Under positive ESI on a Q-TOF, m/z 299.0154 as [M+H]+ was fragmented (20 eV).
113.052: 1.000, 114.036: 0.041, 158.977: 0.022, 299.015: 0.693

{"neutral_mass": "298.0076", "formula": "C13H9Cl2FN2O", "precursor_ion": "C13H10Cl2FN2O+", "groups": "amide; benzene ring; pyridine; aryl fluoride; aryl chloride", "smiles": "O=C(Cc1ccc(Cl)c(Cl)c1)Nc1ccncc1F"}
